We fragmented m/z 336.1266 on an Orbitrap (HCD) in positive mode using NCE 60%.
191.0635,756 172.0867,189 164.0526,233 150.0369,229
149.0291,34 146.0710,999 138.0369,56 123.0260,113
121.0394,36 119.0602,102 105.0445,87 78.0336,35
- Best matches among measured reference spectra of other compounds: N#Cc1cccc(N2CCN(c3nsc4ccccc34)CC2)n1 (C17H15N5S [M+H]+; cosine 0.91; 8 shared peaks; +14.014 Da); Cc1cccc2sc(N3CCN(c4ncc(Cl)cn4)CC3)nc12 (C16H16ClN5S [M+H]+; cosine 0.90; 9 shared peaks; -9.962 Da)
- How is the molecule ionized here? [M+H]+
- neutral_monoisotopic_mass: 335.1205
- Which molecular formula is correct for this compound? C18H17N5S
- Any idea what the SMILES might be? Cc1cccc2sc(N3CCN(c4ncccc4C#N)CC3)nc12
